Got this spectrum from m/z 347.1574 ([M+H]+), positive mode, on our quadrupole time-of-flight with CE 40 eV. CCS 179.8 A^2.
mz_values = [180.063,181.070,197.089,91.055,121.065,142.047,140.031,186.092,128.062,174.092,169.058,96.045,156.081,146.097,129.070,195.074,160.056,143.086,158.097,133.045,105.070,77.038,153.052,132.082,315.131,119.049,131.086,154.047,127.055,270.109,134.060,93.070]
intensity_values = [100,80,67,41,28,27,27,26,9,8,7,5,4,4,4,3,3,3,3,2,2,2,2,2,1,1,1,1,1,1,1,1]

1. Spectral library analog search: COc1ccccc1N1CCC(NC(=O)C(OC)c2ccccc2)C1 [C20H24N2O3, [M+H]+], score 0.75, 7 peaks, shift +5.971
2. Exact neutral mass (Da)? 346.1493
3. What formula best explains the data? C19H20F2N2O2
4. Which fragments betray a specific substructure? 91.055 = benzyl/tropylium
5. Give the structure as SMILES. COC(C(=O)NC1CCN(c2ccc(F)cc2F)C1)c1ccccc1
